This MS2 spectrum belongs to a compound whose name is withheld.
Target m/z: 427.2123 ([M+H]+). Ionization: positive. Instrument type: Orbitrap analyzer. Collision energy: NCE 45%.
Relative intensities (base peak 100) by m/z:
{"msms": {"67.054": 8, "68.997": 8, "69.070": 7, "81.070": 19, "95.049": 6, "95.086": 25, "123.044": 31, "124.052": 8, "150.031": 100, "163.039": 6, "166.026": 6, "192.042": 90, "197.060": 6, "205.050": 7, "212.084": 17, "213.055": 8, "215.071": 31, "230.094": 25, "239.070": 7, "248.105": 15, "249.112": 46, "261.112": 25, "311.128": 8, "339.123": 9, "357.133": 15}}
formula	C25H30O6
groups	phenol, benzene ring
smiles	CCCCCc1cc2cc(O)cc(Oc3c(O)cc(O)cc3CCCCC)c2c(=O)o1
